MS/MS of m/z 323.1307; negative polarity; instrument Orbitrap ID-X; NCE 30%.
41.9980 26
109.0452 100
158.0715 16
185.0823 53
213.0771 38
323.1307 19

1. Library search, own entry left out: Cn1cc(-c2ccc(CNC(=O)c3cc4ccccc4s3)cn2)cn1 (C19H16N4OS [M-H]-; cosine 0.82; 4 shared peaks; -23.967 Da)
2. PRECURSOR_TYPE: [M-H]-
3. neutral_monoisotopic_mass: 324.1386
4. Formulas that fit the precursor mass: C18H25FS2 (-0.6 ppm), C14H22F2O6 (-1.4 ppm), C18H17FN4O (-2.0 ppm), C12H22ClF5N2 (-3.7 ppm); 22 CHNOPSFCl formulas within 5 ppm
5. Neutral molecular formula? C18H17FN4O
6. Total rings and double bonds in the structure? 12
7. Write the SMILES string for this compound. n1cc(CNC(=O)Cc2ccc(F)cc2)cc(-c2ccnn2C)c1
